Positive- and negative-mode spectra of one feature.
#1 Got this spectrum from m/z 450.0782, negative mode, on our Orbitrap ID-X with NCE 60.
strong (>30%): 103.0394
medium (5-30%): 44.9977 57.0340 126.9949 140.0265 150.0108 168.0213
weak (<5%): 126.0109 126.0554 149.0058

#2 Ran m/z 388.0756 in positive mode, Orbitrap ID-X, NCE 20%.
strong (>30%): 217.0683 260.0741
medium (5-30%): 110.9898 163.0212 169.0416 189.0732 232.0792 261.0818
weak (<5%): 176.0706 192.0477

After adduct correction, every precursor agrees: 405.0800 from 450.0782 as [M+HCOO]-; 405.0789 from 388.0756 as [M+H-H2O]+.
1. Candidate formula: C20H20ClNO4S
2. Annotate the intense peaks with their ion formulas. from the [M+HCOO]- precursor, 126.9949 C6H4ClO-; 57.0340 C3H5O-
3. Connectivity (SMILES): CC(C)(Oc1ccc(Cl)cc1)C(=O)NCC(O)c1ccc(-c2ccsc2)o1
